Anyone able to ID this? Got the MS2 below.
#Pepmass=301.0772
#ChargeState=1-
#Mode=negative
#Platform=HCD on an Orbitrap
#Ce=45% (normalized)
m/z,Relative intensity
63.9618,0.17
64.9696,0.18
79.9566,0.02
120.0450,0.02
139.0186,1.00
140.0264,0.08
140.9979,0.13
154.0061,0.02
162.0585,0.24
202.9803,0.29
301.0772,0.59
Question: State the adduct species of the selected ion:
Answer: [M-H]-
Question: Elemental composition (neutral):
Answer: C13H19ClN2O2S
Question: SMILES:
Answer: Cc1ccc(Cl)cc1NS(=O)(=O)N1CCC(C)CC1
